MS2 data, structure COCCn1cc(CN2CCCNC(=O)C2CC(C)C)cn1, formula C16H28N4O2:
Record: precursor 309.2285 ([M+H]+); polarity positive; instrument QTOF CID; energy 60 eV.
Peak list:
+++ (> 30 %): [81.0457 [C4H5N2+]	139.0874 [C7H11N2O+]]
++ (5–30 %): [95.0610 [C5H7N2+]	107.0614 [C6H7N2+]]
+ (≤ 5 %): [99.0923 [C5H11N2+]	109.0775 [C6H9N2+]]
Ion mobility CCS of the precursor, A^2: 176.0
